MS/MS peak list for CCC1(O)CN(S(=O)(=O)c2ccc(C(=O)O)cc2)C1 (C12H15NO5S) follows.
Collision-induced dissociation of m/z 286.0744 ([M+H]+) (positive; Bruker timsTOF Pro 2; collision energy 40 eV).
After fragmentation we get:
65.039 37 C5H5+
68.050 11 C4H6N+
75.023 2 C6H3+
82.065 24 C5H8N+
93.034 14 C6H5O+
103.016 4
103.020 5
113.004 2
121.029 100 C7H5O2+
138.129 5
140.998 2
166.125 3
168.991 3
168.997 10 C7H5O3S+
